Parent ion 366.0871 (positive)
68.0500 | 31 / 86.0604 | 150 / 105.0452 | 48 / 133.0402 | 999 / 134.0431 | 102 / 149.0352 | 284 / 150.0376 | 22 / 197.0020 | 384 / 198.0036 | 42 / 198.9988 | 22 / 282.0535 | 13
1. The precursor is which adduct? [M+H]+
2. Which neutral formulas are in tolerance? C14H15N5O5S (+1.2 ppm), C9H13ClF5N7O (+2.2 ppm), C12H12FN9O2S (-5.6 ppm); 126 CHNOPSFCl formulas within 10 ppm
3. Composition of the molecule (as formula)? C14H15N5O5S
4. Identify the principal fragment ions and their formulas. 197.0020 C7H5N2O3S+; 149.0352 C7H5N2O2+; 133.0402 C7H5N2O+; 105.0452 C6H5N2+; 86.0604 C4H8NO+; 68.0500 C4H6N+
5. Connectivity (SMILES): Cc1noc(C2CC(O)CN2S(=O)(=O)c2ccc3[nH]c(=O)[nH]c3c2)n1
6. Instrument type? Bruker timsTOF Pro 2
7. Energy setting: 40 eV
8. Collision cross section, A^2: 183.5
